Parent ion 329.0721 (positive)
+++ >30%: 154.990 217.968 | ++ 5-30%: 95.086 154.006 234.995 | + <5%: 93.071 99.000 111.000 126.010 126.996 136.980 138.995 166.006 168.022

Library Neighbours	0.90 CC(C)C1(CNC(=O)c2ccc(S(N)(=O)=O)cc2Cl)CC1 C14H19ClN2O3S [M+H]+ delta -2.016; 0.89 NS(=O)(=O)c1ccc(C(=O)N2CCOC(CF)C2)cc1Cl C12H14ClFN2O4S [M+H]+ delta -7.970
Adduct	[M+H]+
Formula	C14H17ClN2O3S
Fragments	217.968 C7H5ClNO3S+; 154.006 C7H5ClNO+; 95.086 C7H11+
Name	4-[(1R,6R)-7-azabicyclo[4.2.0]octane-7-carbonyl]-3-chlorobenzene-1-sulfonamide
Smiles	O=C(c1ccc(S(N)(=O)=O)cc1Cl)N1CC2CCCCC21
Instrument	Bruker timsTOF Pro 2
Collision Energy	40 eV
Ccs	175.6
